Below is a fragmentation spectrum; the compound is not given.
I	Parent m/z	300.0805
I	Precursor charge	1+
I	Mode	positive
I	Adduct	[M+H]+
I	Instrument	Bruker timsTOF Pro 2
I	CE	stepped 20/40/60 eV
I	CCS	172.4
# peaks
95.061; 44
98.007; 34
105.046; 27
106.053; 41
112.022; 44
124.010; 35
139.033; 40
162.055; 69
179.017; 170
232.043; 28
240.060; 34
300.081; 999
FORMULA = C15H13N3O2S
SMILES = COC(=O)c1cccc(-c2nc(-c3cnn(C)c3)cs2)c1
